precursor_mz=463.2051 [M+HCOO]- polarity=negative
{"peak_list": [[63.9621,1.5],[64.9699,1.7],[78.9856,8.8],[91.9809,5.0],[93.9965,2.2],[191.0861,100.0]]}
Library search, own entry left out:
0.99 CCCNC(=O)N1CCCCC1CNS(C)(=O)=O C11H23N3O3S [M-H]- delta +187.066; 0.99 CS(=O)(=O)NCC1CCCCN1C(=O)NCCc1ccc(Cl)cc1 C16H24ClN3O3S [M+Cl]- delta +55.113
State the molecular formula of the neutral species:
C18H34N4O3S2
Main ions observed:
191.0861 C7H15N2O2S-, 91.9809 CH2NO2S-, 78.9856 CH3O2S-
Which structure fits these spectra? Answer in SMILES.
S(C)(=O)(=O)NCC1CCCCN1C(=O)NCC1(N2CCSCC2)CCCC1
Which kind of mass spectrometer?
Orbitrap ID-X
Which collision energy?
60% (normalized)
